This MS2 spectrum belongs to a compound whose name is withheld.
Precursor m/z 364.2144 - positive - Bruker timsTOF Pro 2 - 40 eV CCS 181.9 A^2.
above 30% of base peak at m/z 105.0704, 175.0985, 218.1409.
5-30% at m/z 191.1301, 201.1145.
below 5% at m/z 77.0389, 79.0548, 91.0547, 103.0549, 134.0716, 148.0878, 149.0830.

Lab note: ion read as [M+H]+, so M = 364.2144 - 1.0073 = 363.2071 Da.
30 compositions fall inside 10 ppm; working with C21H25N5O (+3.3 ppm; RDBE 12).
MS2 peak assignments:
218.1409 C11H16N5+, loss of C10H10O
201.1145 C11H13N4+, loss of C10H13NO
191.1301 C10H15N4+, loss of C11H11NO
175.0985 C9H11N4+, loss of C12H15NO
149.0830 C7H9N4+, loss of C14H17NO
105.0704 C8H9+, loss of C13H17N5O
91.0547 C7H7+, loss of C14H19N5O; benzyl/tropylium
Cleavage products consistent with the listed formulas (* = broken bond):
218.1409 *N1CCN(c2nnc(C)c(C)c2C#N)CC1
201.1145 *CCN(CC*)c1nnc(C)c(C)c1C#N
191.1301 *c1c(N2CCN(*)CC2)nnc(C)c1C
149.0830 *N(*)c1nnc(C)c(C)c1C#N
Formula C21H25N5O - structure Cc1nnc(N2CCN(C(=O)CC(C)c3ccccc3)CC2)c(C#N)c1C.
